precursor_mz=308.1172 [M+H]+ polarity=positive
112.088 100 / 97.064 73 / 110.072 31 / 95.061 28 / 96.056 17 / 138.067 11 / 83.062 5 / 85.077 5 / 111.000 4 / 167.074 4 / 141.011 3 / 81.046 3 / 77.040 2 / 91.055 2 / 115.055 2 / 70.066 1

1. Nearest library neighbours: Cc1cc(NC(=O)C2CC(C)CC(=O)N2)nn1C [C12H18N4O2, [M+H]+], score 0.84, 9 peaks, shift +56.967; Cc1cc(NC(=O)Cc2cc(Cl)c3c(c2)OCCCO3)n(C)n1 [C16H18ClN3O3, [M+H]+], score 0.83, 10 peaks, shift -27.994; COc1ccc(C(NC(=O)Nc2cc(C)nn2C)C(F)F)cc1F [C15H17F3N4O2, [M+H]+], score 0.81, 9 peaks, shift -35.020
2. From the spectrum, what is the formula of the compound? C15H18ClN3O2
3. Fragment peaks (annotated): 141.011 C7H6ClO+; 138.067 C6H8N3O+; 112.088 C5H10N3+; 111.000 C6H4Cl+; 110.072 C5H8N3+; 96.056 C4H6N3+; 95.061 C5H7N2+; 83.062 C4H7N2+
4. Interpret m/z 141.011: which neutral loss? C8H13N3O
5. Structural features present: amide; benzene ring; pyrazole; aryl chloride
6. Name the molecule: 4-(2-chlorophenoxy)-N-(1,3-dimethyl-1H-pyrazol-5-yl)butanamide
7. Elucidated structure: Cc1cc(NC(=O)CCCOc2ccccc2Cl)n(C)n1
8. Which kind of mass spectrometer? Bruker timsTOF Pro 2
9. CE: 60 eV
